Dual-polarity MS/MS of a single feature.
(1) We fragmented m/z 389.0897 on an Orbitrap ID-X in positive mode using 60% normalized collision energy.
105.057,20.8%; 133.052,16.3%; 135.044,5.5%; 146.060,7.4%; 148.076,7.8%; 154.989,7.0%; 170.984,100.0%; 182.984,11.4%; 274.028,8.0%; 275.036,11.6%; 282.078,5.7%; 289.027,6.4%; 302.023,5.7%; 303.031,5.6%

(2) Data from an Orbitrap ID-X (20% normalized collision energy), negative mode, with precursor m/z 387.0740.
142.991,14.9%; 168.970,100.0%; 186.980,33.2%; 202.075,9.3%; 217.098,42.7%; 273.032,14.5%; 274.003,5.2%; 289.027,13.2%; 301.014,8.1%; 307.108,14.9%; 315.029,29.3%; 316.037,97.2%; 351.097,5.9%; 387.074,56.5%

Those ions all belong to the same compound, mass 388.0824 from 389.0897 as [M+H]+, 388.0813 from 387.0740 as [M-H]-.
Which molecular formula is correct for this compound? C19H17ClN2O5
Peak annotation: from the [M-H]- precursor, 316.037 C16H11ClNO4-; 307.108 C18H15N2O3-; 217.098 C12H13N2O2-; 202.075 C11H10N2O2-; 142.991 C6H4ClO2-
Likely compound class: Phenols / Benzenediols
What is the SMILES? c1(-c2onc(C(=O)NCC)c2-c2ccc(OC)cc2)cc(Cl)c(O)cc1O
